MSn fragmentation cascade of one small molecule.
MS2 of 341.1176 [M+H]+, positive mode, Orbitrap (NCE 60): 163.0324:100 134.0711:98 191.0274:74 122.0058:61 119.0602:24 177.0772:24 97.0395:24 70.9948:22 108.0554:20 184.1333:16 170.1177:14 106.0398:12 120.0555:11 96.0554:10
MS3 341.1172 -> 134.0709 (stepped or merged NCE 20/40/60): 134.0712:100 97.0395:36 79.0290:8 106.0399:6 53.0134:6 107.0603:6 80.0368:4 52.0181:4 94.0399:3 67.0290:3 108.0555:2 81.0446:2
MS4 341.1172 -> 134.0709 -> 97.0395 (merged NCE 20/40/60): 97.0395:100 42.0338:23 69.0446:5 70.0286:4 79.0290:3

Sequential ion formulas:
C16H17N6OS+ -(C9H9N3OS)-> C7H8N3+
Q: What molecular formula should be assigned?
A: C16H16N6OS
Q: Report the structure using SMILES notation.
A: C1C(Nc2ncccn2)CN1C(=O)c1sc(-n2cccc2)nc1C
